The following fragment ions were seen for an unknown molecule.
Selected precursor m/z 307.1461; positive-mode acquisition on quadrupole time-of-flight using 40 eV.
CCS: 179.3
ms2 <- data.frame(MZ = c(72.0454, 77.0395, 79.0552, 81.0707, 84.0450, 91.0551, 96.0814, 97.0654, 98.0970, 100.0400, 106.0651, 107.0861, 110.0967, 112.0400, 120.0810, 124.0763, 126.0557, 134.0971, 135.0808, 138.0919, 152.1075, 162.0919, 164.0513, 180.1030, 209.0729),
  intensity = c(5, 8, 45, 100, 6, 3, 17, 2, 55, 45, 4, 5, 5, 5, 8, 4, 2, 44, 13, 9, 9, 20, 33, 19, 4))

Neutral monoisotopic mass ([M+H]+): 307.1461 - 1.0073 = 306.1388 Da
Formula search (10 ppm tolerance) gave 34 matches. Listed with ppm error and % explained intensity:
C16H19FN2O3 +2.8 ppm, 100%
C19H18N2O2 +6.5 ppm, 100%
C9H16F2N8O2 +7.8 ppm, 93%
C11H22N4O4S +8.6 ppm, 96%
The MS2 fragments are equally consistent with C16H19FN2O3 and with C19H18N2O2; C16H19FN2O3 is the formula (+2.8 ppm, RDBE 8).
Consistent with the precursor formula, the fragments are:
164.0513 C9H7FNO+, loss of C7H13NO2
162.0919 C10H12NO+, loss of C6H8FNO2
152.1075 C9H14NO+, loss of C7H6FNO2
135.0808 C9H11O+, loss of C7H9FN2O2
120.0810 C8H10N+, loss of C8H10FNO3
98.0970 C6H12N+, loss of C10H8FNO3
96.0814 C6H10N+, loss of C10H10FNO3
For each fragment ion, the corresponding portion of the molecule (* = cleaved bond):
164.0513 *CCC(=O)Nc1ccc(*)cc1F
152.1075 *CCc1ncc(C(C)(C)C)o1
Final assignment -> 3-(5-tert-butyl-1,3-oxazol-2-yl)-N-(2-fluoro-4-hydroxyphenyl)propanamide, C16H19FN2O3, CC(C)(C)c1cnc(CCC(=O)Nc2ccc(O)cc2F)o1
